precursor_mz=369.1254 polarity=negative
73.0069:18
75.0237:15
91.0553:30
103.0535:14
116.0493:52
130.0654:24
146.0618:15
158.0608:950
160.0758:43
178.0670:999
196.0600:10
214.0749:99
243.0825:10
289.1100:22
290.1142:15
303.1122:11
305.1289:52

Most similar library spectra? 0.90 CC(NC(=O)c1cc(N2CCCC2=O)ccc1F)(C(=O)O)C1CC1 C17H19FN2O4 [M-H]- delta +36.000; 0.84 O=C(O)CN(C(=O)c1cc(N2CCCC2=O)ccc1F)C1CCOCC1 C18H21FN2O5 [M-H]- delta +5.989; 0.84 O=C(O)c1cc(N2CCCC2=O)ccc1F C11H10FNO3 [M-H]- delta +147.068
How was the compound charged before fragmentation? [M-H]-
Proposed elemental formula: C20H19FN2O4
Precursor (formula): C20H18FN2O4-
Which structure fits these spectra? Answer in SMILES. O=C(NC(Cc1ccccc1)C(=O)O)c1cc(N2CCCC2=O)ccc1F
Name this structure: (2R)-2-{[2-fluoro-5-(2-oxopyrrolidin-1-yl)phenyl]formamido}-3-phenylpropanoic acid
Instrument: Bruker timsTOF Pro 2
Energy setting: 40 eV
Collision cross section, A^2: 260.6
